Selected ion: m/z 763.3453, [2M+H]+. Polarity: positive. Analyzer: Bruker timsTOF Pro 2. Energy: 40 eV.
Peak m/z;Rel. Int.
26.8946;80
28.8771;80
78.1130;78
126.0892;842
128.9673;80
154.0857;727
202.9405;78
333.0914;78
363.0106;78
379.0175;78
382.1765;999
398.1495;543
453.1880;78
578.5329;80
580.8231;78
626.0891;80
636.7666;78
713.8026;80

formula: C21H23N3O4
groups: amide, benzene ring, morpholine, furan, imidazole
smiles: O=C(c1ccc2c(c1)[nH]c(=O)n2C1CCCC1)N1CCOC(c2ccco2)C1
